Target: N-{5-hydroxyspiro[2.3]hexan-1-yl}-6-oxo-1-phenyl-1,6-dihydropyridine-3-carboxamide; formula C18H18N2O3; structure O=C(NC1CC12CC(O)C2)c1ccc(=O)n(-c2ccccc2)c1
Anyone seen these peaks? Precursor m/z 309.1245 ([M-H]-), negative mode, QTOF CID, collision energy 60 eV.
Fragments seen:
INTENSE (above 30% of base peak): 142.0656 [C10H8N-] / 140.0500 [C10H6N-] / 116.0503
MODERATE (5-30%): 92.0508 [C6H6N-]
FAINT (below 5%): 144.0444 / 128.0490 / 107.0253 [C5H3N2O-] / 94.0285 [C5H4NO-]
CCS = 183.5
